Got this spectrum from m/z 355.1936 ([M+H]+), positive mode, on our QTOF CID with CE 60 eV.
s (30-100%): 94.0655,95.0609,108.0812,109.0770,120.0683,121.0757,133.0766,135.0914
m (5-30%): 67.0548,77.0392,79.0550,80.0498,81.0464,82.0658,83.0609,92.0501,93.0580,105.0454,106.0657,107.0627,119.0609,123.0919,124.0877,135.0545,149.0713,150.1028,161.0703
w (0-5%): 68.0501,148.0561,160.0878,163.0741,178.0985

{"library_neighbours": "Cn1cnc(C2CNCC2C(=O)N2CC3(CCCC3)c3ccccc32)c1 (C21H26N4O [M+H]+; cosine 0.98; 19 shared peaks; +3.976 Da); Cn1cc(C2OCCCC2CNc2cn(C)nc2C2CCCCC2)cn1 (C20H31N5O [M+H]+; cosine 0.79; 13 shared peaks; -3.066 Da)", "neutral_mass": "354.1856", "candidate_formulas": "C12H25ClF2N8 (+1.3 ppm), C20H23FN4O (+2.1 ppm), C17H27FN4OS (-7.4 ppm), C16H34O4S2 (-10.0 ppm); 46 CHNOPSFCl formulas within 10 ppm", "formula": "C20H23FN4O", "precursor_ion": "C20H24FN4O+", "fragments": "135.0914 C8H11N2+; 133.0766 C8H9N2+; 120.0683 C7H8N2+; 108.0812 C7H10N+; 94.0655 C6H8N+", "groups": "amide; secondary amine; benzene ring; pyrrolidine; imidazole; aryl fluoride", "smiles": "Cn1cnc(C2CNCC2C(=O)N2CC3(CCC3)c3c(F)cccc32)c1"}
